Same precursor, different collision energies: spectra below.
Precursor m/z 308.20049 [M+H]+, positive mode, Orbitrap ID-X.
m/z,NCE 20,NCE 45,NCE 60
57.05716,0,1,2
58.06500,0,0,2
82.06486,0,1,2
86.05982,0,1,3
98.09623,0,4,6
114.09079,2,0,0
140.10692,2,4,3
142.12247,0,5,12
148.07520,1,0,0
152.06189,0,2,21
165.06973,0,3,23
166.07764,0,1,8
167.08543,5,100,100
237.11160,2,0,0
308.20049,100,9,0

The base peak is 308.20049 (C21H26NO+) when the collision energy is low and 167.08543 (C13H11+) when it is high.
fragments: 167.08543 C13H11+, 165.06973 C13H9+, 142.12247 C8H16NO+
formula: C21H25NO
class: Diphenylmethanes
smiles: CN1C2CCC1CC(OC(c1ccccc1)c1ccccc1)C2
name: benztropine
